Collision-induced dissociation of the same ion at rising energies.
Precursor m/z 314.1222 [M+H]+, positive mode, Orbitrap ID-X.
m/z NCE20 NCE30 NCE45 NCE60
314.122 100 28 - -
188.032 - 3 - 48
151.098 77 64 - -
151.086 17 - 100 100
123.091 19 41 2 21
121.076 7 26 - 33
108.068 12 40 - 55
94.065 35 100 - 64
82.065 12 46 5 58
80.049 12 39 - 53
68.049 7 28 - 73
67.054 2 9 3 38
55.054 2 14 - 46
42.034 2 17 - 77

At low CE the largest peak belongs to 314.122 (C13H15F3N5O+); by high CE, 151.086 (C8H11N2O+) is largest.
Question: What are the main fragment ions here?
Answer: 188.032 C8H5F3NO+; 151.098 C7H11N4+; 151.086 C8H11N2O+; 123.091 C7H11N2+; 121.076 C7H9N2+; 94.065 C6H8N+; 82.065 C5H8N+; 80.049 C5H6N+
Question: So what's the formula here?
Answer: C13H14F3N5O
Question: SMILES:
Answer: FC(F)(F)c1cccc(OC2CN(CCn3ccnn3)C2)n1
